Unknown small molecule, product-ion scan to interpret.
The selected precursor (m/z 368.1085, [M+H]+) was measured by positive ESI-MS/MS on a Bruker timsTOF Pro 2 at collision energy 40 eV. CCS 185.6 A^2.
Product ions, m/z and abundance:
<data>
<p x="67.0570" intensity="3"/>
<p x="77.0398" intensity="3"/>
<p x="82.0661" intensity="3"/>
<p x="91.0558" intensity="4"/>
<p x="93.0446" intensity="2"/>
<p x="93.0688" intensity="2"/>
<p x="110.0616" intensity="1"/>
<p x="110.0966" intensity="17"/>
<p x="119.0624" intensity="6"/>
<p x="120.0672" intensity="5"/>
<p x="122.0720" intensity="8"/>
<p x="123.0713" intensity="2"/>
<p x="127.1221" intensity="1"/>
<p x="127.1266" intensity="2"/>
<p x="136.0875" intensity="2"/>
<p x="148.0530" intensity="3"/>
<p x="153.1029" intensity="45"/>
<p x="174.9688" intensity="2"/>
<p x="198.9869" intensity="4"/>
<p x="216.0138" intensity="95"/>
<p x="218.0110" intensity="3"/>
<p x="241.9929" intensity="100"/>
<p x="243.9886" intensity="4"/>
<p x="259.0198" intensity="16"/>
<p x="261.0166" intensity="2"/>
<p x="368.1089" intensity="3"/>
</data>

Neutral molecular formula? C15H22BrN5O. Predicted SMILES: N(C(=O)Nc1cc(N(C)C)c(Br)cn1)C1CC2CCC(C1)N2.
